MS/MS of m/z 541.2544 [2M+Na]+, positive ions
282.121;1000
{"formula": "C14H17N3O2", "rdbe": "8", "instrument": "Bruker timsTOF Pro 2", "collision_energy": "stepped 20/40/60 eV", "ccs": "246.8"}
